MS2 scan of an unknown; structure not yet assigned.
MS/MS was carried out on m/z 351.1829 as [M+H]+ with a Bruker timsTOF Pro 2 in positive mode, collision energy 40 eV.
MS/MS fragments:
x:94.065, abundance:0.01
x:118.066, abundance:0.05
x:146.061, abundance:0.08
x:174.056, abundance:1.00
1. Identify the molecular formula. C20H22N4O2
2. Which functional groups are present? amide; lactam; tertiary amine; benzene ring; pyridine; piperazine
3. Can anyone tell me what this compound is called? 6-{4-[(pyridin-3-yl)methyl]piperazine-1-carbonyl}-1,2,3,4-tetrahydroquinolin-2-one
4. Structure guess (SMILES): O=C1CCc2cc(C(=O)N3CCN(Cc4cccnc4)CC3)ccc2N1
